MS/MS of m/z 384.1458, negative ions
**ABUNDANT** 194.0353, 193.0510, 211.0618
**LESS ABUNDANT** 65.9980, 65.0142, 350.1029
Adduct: [M-H]-
Candidate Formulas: C15H29Cl2N3O4 (-1.1 ppm), C22H19N5O2 (-2.1 ppm), C15H24F4N3O2P (-3.0 ppm); 44 CHNOPSFCl formulas within 5 ppm
Formula: C22H19N5O2
Precursor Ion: C22H18N5O2-
Fragments: 350.1029 C21H12N5O-; 211.0618 C11H7N4O-; 194.0353 C11H4N3O-; 193.0510 C11H5N4-; 65.0142 C3HN2-
Rdbe: 16
Smiles: Cc1ccc(C(=O)NC2CC2)cc1-n1ncc(C(=O)c2cccc(C#N)c2)c1N
Name: Acumapimod
Instrument: Orbitrap ID-X
Collision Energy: NCE 60%
